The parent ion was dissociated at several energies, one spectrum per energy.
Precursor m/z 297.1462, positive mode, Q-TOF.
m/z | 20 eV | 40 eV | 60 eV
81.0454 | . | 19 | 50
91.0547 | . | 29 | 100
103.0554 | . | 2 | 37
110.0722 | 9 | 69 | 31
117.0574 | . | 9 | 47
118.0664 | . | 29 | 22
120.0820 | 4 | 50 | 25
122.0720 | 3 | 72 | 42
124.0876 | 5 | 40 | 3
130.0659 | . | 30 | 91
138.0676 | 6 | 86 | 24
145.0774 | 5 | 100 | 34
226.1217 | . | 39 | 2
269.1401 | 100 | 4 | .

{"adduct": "[M+H]+", "fragments": "138.0676 C6H8N3O+; 122.0720 C6H8N3+; 110.0722 C5H8N3+; 91.0547 C7H7+; 81.0454 C4H5N2+", "formula": "C15H16N6O", "smiles": "Cc1cccc(-n2cc(C(=O)Nc3cc(C)nn3C)nn2)c1"}
